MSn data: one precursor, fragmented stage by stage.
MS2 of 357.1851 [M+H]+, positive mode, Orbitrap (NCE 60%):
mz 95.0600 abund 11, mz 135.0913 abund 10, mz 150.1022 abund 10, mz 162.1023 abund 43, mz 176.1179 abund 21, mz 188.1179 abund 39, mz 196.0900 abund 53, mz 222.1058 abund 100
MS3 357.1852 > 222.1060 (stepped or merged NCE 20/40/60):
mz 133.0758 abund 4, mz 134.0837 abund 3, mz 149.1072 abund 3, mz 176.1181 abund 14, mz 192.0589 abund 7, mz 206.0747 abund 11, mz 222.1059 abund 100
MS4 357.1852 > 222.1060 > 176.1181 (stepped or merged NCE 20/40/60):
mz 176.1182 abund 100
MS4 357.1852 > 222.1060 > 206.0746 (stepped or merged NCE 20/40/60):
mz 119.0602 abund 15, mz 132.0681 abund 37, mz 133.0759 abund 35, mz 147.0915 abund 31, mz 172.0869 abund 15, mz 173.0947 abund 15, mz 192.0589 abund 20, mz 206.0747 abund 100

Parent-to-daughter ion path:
C18H25N6S+ -(C7H9N3)-> C11H16N3S+ -(CH2S)-> C10H14N3+
C18H25N6S+ -(C7H9N3)-> C11H16N3S+ -(CH4)-> C10H12N3S+
Q: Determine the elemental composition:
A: C18H24N6S
Q: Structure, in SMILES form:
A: CSc1nc(C)c(C)c(N2CCN(c3ccnc(C4CC4)n3)CC2)n1
